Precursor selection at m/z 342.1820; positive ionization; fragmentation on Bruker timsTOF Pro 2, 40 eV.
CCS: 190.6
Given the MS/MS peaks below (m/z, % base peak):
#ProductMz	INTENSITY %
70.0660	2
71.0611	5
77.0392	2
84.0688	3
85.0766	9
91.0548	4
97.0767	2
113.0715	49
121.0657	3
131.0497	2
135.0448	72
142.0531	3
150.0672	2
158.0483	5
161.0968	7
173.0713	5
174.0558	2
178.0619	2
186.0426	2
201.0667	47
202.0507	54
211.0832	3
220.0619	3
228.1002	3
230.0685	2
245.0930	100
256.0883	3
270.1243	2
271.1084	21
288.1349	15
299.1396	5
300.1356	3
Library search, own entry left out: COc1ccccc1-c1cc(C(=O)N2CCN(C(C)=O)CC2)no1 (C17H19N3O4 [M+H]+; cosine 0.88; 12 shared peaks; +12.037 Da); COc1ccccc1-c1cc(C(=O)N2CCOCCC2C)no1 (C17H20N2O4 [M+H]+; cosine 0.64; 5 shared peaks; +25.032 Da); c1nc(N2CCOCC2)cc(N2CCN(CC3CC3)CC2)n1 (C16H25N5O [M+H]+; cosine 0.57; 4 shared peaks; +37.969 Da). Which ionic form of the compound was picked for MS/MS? [M+H]+. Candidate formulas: C13H29Cl2N5O (-0.6 ppm), C19H23N3O3 (+2.3 ppm), C9H24FN9O2S (-3.1 ppm), C18H28ClNO3 (-3.1 ppm); 41 CHNOPSFCl formulas within 10 ppm. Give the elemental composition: C19H23N3O3. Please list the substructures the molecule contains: amide; methoxy; tertiary amine; benzene ring; piperazine. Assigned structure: COc1ccccc1-c1cc(C(=O)N2CCN(CC3CC3)CC2)no1.
